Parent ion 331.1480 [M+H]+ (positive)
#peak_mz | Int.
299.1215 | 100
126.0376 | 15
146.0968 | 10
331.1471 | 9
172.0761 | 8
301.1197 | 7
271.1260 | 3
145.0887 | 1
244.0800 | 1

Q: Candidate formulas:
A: C18H22N2O2S (+1.6 ppm), C9H23ClN6O5 (-3.4 ppm), C12H25Cl2FN4O (+5.4 ppm), C14H22N2O7 (-6.0 ppm); 57 CHNOPSFCl formulas within 10 ppm
Q: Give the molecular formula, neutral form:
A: C18H22N2O2S
Q: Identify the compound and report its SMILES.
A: COC(C)c1nc(C)c(C(=O)N2CCc3ccccc3CC2)s1
Q: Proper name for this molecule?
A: 3-[2-(1-methoxyethyl)-4-methyl-1,3-thiazole-5-carbonyl]-2,3,4,5-tetrahydro-1H-3-benzazepine
Q: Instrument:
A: Bruker timsTOF Pro 2
Q: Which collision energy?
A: 20 eV
Q: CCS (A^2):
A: 178.7
